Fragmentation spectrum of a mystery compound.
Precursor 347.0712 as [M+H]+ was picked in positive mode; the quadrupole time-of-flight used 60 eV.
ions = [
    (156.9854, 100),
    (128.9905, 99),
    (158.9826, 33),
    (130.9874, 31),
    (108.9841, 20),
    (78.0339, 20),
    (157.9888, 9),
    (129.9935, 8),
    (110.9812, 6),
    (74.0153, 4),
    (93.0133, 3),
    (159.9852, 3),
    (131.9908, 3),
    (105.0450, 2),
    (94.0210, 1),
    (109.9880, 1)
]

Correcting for [M+H]+, the parent compound comes out at 347.0712 - 1.0073 = 346.0639 Da.
Of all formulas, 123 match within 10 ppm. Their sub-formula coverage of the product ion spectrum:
C12H13F2N4O4P -0.9 ppm, 100%
C13H13ClF2N4O3 -1.4 ppm, 100%
C16H12ClFN4O2 +1.9 ppm, 99%
C14H17ClFN2O3P -2.9 ppm, 100%
C12H13F2N4O4P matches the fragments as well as C16H12ClFN4O2; still, the formula is C16H12ClFN4O2 (+1.9 ppm, RDBE 12).
How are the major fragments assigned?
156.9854 C7H3ClFO+, loss of C9H10N4O
128.9905 C6H3ClF+, loss of C10H10N4O2
108.9841 C6H2Cl+, loss of C10H11FN4O2
93.0133 C6H2F+, loss of C10H11ClN4O2
78.0339 C5H4N+, loss of C11H9ClFN3O2
Explained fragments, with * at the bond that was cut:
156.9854 *C(=O)c1ccc(Cl)cc1F
128.9905 *c1ccc(Cl)cc1F
108.9841 *c1ccc(Cl)cc1*
93.0133 *c1ccc(*)c(F)c1
Pretty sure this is O=C(NCCc1noc(-c2ccccn2)n1)c1ccc(Cl)cc1F - formula checks out as C16H12ClFN4O2.
